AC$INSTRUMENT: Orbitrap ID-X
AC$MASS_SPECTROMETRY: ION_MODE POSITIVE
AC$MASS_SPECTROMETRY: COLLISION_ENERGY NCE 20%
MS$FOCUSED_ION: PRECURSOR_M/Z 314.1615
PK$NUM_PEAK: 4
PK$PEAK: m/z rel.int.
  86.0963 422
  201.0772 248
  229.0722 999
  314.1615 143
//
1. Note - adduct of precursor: [M+H]+
2. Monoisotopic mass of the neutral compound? 313.1539
3. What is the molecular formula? C16H19N5O2
4. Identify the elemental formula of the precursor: C16H20N5O2+
5. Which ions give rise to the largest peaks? 229.0722 C11H9N4O2+, 201.0772 C10H9N4O+, 86.0963 C5H12N+
6. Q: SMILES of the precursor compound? Cc1nc(-c2ncccn2)[nH]c(=O)c1CC(=O)N1CCC(C)C1
